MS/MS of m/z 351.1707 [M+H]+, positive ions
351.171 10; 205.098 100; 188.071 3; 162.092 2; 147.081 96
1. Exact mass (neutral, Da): 350.1630
2. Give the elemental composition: C21H22N2O3
3. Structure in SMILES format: CN1C(=O)CCc2cc(C(=O)NC3CCCc4c(O)cccc43)ccc21
4. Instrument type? Bruker timsTOF Pro 2
5. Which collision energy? 20 eV
6. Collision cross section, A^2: 191.2
